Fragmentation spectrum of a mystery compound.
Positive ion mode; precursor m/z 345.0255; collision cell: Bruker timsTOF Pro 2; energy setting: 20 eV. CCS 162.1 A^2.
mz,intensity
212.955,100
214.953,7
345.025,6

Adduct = [M+H]+
Neutral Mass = 344.0172
Precursor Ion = C13H15BrFN2O3+
Fragments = 212.955 C8H6BrO2+
Formula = C13H14BrFN2O3
Rdbe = 7
Groups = amide; tertiary amine; benzene ring; pyrrolidine; aryl bromide
Smiles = NC(=O)C1CC(F)CN1Cc1cc2c(cc1Br)OCO2
